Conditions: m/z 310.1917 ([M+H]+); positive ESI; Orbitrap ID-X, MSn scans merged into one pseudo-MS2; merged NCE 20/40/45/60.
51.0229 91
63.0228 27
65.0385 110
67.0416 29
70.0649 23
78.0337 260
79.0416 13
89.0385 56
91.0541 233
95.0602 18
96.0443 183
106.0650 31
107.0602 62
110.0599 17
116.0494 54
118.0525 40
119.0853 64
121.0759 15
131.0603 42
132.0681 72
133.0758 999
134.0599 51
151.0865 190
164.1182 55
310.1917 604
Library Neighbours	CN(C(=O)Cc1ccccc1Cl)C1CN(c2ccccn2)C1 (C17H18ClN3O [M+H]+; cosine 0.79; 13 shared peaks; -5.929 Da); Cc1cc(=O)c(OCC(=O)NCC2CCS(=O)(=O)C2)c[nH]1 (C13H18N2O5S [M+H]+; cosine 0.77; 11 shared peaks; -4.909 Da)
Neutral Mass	309.1841
Candidate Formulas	C11H25ClFN7 (+0.1 ppm), C19H23N3O (+1.0 ppm), C9H24FN9S (-4.9 ppm); 8 CHNOPSFCl formulas within 5 ppm
Formula	C19H23N3O
Fragments	151.0865 C8H11N2O+, 133.0758 C8H9N2+, 132.0681 C8H8N2+, 119.0853 C9H11+, 96.0443 C5H6NO+, 91.0541 C7H7+, 78.0337 C5H4N+, 51.0229 C4H3+
Diagnostic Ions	91.0541 = benzyl/tropylium
Groups	amide; benzene ring; pyridine
Smiles	CCC(C(=O)N(C)C1CN(c2ccccn2)C1)c1ccccc1
